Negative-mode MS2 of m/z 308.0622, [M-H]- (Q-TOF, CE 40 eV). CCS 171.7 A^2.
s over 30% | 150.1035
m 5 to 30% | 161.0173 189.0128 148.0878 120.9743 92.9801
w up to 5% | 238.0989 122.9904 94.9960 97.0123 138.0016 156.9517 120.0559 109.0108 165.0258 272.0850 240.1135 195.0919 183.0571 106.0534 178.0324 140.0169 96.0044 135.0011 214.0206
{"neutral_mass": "309.0703", "formula": "C14H16ClN3OS", "rdbe": "8", "smiles": "O=C(Cc1ccc(Cl)s1)N1CCCCC1c1ncc[nH]1"}
